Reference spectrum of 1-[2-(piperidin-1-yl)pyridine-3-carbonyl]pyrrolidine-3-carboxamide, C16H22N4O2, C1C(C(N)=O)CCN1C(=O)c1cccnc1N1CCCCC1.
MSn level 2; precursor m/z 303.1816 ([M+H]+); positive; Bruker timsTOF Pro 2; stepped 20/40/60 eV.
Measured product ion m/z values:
131.0619[20] <C8H7N2+> / 133.0768[155] <C8H9N2+> / 135.0558[25] <C7H7N2O+> / 147.0559[35] <C8H7N2O+> / 161.0714[314] <C9H9N2O+> / 171.0924[112] <C11H11N2+> / 189.1030[1000] <C11H13N2O+> / 303.1824[382] <C16H23N4O2+>
CCS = 166.5
